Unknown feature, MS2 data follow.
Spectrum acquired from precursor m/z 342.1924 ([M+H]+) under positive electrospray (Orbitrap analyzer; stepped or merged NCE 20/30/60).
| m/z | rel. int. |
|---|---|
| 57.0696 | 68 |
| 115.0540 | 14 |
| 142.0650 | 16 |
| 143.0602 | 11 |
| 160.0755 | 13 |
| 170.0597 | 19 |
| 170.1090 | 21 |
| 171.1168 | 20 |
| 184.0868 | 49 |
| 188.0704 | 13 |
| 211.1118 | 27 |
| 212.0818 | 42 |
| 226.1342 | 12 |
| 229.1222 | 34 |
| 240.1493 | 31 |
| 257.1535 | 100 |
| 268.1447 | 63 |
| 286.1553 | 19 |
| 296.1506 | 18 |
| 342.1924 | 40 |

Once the [M+H]+ adduct is accounted for, M = 342.1924 - 1.0073 = 341.1851 Da.
For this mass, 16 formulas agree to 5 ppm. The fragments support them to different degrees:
C18H23N5O2 -0.2 ppm, 100%
C9H25FN9O2P -0.5 ppm, 96%
C10H25ClFN9O -1.0 ppm, 68%
C10H27N7O4S +1.8 ppm, 58%
C13H24ClN9 +2.4 ppm, 67%
The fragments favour C18H23N5O2 (-0.2 ppm; RDBE 10).
Subformula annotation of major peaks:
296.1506 C16H18N5O+, loss of ethanol (C2H6O)
257.1535 C17H21O2+, loss of CH3N5
229.1222 C15H17O2+, loss of C3H7N5
211.1118 C15H15O+, loss of C3H9N5O
184.0868 C11H10N3+, loss of C7H14N2O2
115.0540 C9H7+, loss of C9H17N5O2
57.0696 C4H9+, loss of C14H15N5O2; butyl cation
It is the C18H23N5O2 compound drawn as CCOC(=O)C1=C(C)Nc2nnnn2C1c1ccc(C(C)(C)C)cc1.
Stereochemistry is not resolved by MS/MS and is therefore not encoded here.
